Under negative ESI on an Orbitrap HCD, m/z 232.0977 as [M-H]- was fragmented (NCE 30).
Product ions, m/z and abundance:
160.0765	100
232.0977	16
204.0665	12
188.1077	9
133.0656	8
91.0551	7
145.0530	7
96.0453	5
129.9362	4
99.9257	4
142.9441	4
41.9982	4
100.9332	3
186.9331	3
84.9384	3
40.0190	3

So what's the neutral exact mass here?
233.1052
Candidate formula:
C13H15NO3
Any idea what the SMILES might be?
C1CC(NC(=O)c2cccc(C)c2)(C(=O)O)C1
